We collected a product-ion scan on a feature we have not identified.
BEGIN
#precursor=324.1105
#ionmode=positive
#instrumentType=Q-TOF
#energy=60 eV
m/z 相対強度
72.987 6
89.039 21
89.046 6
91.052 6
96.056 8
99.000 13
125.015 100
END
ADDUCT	[M+H]+
NEUTRAL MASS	323.1037
PRECURSOR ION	C15H19ClN3O3+
FRAGMENTS	125.015 C7H6Cl+, 99.000 C5H4Cl+, 96.056 C4H6N3+, 91.052 C7H7+, 89.039 C7H5+
DIAGNOSTIC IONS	125.015 = chlorobenzyl; 91.052 = benzyl/tropylium
FORMULA	C15H18ClN3O3
RDBE	8
GROUPS	lactam; methoxy; urea; benzene ring; aryl chloride
SMILES	COc1ccc(Cl)cc1CNC(=O)N1CC(=O)N(C2CC2)C1
